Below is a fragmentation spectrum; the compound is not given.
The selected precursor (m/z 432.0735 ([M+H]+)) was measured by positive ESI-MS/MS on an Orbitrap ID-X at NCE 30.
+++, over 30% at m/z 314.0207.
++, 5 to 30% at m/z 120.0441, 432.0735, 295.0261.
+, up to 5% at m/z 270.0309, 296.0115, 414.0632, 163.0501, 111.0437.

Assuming [M+H]+, subtracting the adduct gives 432.0735 - 1.0073 = 431.0662 Da for the neutral.
5 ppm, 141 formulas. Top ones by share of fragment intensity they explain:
C17H15ClN7O3P -0.1 ppm, 100%
C19H12F3N5O2S -0.4 ppm, 100%
C18H15Cl2N7O2 -0.5 ppm, 100%
C21H10FN5O5 -0.9 ppm, 100%
Product-ion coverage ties C19H12F3N5O2S with C18H15Cl2N7O2; formula assigned as C19H12F3N5O2S (-0.4 ppm, RDBE 15).
Taking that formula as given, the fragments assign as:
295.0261 C12H6F3N4S+, loss of C7H7NO2
120.0441 C7H6NO+, loss of C12H7F3N4OS
The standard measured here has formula C19H12F3N5O2S and structure O=C(NN=Cc1cccc(O)c1)c1cc2nc(-c3cccs3)cc(C(F)(F)F)n2n1.
